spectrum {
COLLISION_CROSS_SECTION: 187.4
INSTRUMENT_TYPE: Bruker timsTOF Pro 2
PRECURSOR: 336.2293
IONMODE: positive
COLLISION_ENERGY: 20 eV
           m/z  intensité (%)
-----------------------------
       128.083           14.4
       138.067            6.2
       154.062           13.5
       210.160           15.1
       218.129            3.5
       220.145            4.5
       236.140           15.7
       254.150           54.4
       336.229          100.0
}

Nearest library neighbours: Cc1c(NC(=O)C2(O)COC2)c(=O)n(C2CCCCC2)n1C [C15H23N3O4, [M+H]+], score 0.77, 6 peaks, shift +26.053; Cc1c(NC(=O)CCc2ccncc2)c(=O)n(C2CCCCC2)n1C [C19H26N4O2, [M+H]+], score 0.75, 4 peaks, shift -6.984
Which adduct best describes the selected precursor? [M+H]+
Which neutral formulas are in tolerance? C16H34NO4P (-1.6 ppm), C18H29N3O3 (+3.4 ppm), C12H30N7O2P (+6.5 ppm), C13H27F2N7O (-7.4 ppm), C15H31ClFN5 (-9.5 ppm); 16 CHNOPSFCl formulas within 10 ppm
Suggest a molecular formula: C18H29N3O3
Note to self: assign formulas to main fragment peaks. 254.150 C12H20N3O3+; 236.140 C12H18N3O2+; 220.145 C12H18N3O+; 218.129 C12H16N3O+; 210.160 C11H20N3O+; 154.062 C6H8N3O2+; 138.067 C6H8N3O+; 128.083 C5H10N3O+
Best-matching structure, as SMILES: Cc1c(NC(=O)C(C)(O)C2CCC2)c(=O)n(C2CCCCC2)n1C
